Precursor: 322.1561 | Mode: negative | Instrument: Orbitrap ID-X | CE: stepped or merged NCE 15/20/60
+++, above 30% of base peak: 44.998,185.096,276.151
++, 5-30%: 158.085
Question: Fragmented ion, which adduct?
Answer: [M+HCOO]-
Question: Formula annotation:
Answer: C18H19N3
Question: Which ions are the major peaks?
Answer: 276.151 C18H18N3-, 158.085 C10H10N2-
Question: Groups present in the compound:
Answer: aniline nitrogen, benzene ring, imidazole
Question: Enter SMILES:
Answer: Cc1nc(-c2cccc(NCc3ccccc3)c2)[nH]c1C
